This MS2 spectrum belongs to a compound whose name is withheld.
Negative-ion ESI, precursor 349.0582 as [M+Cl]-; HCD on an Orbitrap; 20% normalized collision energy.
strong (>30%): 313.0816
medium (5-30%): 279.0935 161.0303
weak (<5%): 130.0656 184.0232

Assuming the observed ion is [M+Cl]-, M is 349.0582 - 34.9694 = 314.0888 Da.
formula_candidates=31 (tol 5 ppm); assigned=C17H15FN2OS; error=-0.4 ppm; rdbe=11
Annotated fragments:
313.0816 C17H14FN2OS-, loss of hydrogen chloride (ClH)
161.0303 C9H7NS-, loss of C8H8ClFNO
130.0656 C9H8N-, loss of C8H7ClFNOS
Assign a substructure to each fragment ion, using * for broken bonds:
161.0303 *Sc1c(C)[nH]c2ccccc12
130.0656 *c1c(C)[nH]c2ccccc12
Annotation: Cc1[nH]c2ccccc2c1SCC(=O)Nc1ccc(F)cc1, C17H15FN2OS
